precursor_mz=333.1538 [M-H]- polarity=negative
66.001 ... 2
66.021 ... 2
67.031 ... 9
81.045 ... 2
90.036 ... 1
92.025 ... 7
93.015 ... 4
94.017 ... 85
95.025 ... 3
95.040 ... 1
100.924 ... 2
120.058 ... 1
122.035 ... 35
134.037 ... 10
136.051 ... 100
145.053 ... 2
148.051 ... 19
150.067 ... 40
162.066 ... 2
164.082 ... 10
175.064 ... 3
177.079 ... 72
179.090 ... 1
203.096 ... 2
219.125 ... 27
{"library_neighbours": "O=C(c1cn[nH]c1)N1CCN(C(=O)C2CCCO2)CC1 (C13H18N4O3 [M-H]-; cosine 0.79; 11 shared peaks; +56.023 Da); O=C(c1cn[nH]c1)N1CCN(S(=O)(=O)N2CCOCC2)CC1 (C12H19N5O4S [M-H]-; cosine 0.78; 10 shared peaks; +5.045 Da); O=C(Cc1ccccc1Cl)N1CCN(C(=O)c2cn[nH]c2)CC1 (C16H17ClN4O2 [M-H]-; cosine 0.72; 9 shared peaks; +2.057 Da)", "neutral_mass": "334.1605", "formula": "C17H20F2N4O", "fragments": "177.079 C8H9N4O-, 150.067 C7H8N3O-, 136.051 C6H6N3O-, 122.035 C5H4N3O-, 94.017 C4H2N2O-", "smiles": "CCC(c1ccc(F)cc1F)N1CCN(C(=O)c2cn[nH]c2)CC1", "name": "1-[1-(2,4-difluorophenyl)propyl]-4-(1H-pyrazole-4-carbonyl)piperazine", "instrument": "Bruker timsTOF Pro 2", "collision_energy": "60 eV", "ccs": "188.8"}
